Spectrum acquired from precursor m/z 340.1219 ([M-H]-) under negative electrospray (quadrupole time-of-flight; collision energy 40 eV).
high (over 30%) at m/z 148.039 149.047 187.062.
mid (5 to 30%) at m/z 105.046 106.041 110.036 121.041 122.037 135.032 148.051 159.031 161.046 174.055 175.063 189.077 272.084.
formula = C17H16FN5O2
smiles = Cc1noc2ncnc(NC3CCN(Cc4ccc(F)cc4)C3=O)c12
